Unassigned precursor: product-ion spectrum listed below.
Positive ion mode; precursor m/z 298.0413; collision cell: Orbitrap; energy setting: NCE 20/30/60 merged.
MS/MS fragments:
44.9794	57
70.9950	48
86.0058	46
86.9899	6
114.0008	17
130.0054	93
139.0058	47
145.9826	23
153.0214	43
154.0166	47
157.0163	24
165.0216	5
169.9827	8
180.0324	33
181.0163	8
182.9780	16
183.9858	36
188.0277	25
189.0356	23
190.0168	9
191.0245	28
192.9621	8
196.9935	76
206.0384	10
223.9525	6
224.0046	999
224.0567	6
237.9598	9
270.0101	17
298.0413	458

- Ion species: [M+H]+
- Predicted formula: C12H12ClN3O2S
- What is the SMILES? CCOC(=O)Cc1csc(Nc2ccc(Cl)cn2)n1
